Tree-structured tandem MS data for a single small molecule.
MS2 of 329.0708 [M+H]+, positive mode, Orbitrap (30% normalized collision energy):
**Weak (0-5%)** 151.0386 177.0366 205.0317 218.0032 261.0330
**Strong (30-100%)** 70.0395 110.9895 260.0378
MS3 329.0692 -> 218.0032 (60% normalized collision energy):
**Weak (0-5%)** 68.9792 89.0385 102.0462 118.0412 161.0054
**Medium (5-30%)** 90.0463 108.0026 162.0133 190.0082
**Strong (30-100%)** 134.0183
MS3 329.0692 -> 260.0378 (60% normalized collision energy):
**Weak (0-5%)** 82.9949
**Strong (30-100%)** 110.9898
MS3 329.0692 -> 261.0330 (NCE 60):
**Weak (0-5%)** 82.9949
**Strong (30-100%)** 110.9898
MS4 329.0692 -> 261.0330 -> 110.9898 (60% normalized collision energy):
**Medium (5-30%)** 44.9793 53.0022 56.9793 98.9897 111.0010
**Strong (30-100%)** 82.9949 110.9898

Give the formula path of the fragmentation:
C15H13N4O3S+ -(C4H7N4)-> C11H6O3S+
C15H13N4O3S+ -(C2H3N3)-> C13H10NO3S+
Question: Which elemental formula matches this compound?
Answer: C15H12N4O3S
Question: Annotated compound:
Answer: 2-methoxy-4-[(4H-1,2,4-triazol-4-ylimino)methyl]phenyl 2-thiophenecarboxylate
Question: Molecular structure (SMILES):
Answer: COc1cc(C=Nn2cnnc2)ccc1OC(=O)c1cccs1
